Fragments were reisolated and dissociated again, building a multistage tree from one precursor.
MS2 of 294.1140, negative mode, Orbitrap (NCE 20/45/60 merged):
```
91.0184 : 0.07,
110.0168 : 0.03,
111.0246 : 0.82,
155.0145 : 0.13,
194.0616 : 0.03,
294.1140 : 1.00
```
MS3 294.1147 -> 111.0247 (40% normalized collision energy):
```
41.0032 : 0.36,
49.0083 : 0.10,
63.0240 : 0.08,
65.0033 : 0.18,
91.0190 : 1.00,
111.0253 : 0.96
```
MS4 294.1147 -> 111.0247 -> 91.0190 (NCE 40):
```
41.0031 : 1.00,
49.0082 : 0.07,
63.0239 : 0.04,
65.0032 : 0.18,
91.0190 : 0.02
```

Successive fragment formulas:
C15H17FNO4- -(C9H13NO3)-> C6H4FO- -(FH)-> C6H3O-
adduct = [M-H]-
formula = C15H18FNO4
smiles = CC1CN(C(=O)c2c(O)cccc2F)CC2(CCOC2)O1
